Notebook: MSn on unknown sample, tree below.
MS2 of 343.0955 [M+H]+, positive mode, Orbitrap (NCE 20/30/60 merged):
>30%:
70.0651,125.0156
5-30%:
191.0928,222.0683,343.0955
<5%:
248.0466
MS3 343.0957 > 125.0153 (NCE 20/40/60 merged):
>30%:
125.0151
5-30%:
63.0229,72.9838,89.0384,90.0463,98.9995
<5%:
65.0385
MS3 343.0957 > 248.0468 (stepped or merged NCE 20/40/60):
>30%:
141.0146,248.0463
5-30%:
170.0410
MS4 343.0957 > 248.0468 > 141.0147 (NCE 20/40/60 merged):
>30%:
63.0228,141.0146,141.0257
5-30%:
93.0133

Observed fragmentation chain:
C17H16ClN4O2+ -(C10H10N4O2)-> C7H6Cl+
1. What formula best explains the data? C17H15ClN4O2
2. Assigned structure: N#Cc1nccnc1OC1CCN(C(=O)Cc2ccc(Cl)cc2)C1
